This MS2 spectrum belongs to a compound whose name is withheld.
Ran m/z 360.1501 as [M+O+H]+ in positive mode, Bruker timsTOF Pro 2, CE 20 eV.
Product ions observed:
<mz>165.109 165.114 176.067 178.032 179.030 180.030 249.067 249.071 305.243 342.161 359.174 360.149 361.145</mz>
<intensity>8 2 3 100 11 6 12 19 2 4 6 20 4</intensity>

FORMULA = C17H21N5OS
SMILES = Cc1oc(-c2ccsc2)nc1CN1CCn2c(nnc2C(C)C)C1
